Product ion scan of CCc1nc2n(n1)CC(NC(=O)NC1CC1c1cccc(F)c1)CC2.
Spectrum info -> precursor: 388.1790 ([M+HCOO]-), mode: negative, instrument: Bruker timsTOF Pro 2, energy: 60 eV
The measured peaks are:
> 95.031=100 (C6H4F-)
> 109.064=30
> 148.054=3
> 148.059=8
> 148.061=7 (C6H6N5-)
> 148.086=5 (C8H10N3-)
> 148.090=9
> 165.114=18 (C8H13N4-)
> 165.118=7
